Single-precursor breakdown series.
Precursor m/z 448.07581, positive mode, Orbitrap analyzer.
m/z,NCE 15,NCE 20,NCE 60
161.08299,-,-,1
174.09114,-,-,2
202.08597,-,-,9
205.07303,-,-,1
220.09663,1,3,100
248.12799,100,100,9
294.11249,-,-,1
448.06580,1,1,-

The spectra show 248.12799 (C14H18NO3+) as the strongest signal at low energy, with 220.09663 (C12H14NO3+) taking its place at high energy.
Adduct	[M+H]+
Formula	C21H22BrNO5
Smiles	CCOC(=O)C1=C(CC)NC2=C(C(=O)CCC2)C1c1cc2c(cc1Br)OCO2
Name	ethyl 4-(6-bromo-1,3-benzodioxol-5-yl)-2-ethyl-5-oxo-1,4,5,6,7,8-hexahydro-3-quinolinecarboxylate
